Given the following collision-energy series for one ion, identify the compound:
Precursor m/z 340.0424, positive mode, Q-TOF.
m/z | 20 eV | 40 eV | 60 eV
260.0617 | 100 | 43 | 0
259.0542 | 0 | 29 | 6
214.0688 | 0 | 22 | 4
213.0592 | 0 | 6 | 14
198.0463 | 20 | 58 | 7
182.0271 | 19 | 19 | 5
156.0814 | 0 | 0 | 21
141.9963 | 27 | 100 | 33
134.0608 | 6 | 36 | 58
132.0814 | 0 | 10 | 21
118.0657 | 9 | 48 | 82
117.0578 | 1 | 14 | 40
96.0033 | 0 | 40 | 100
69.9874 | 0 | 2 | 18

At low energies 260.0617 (C13H12N2O2S+) dominates the spectrum; 96.0033 (C5H4S+) does so at high energies.
ADDUCT	[M+H]+
FRAGMENTS	260.0617 C13H12N2O2S+; 259.0542 C13H11N2O2S+; 214.0688 C13H12NS+; 198.0463 C8H10N2O2S+; 182.0271 C8H8NO2S+; 141.9963 C5H4NO2S+; 132.0814 C9H10N+; 118.0657 C8H8N+
FORMULA	C13H13N3O4S2
SMILES	NS(=O)(=O)c1ccc2c(c1)CCN2Cc1csc([N+](=O)[O-])c1
